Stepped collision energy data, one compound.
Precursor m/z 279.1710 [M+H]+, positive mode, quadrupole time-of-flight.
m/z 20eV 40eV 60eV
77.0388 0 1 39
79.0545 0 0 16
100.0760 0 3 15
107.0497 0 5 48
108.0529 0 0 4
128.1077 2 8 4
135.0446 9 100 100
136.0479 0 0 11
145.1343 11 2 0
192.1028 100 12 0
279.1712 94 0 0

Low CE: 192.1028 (C11H14NO2+) most intense. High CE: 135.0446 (C8H7O2+) most intense.
{"fragments": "192.1028 C11H14NO2+, 145.1343 C7H17N2O+, 135.0446 C8H7O2+, 107.0497 C7H7O+, 100.0760 C5H10NO+, 79.0545 C6H7+, 77.0388 C6H5+", "formula": "C15H22N2O3", "name": "2-hydroxy-5-methyl-N-[3-(morpholin-4-yl)propyl]benzamide", "smiles": "Cc1ccc(O)c(C(=O)NCCCN2CCOCC2)c1"}
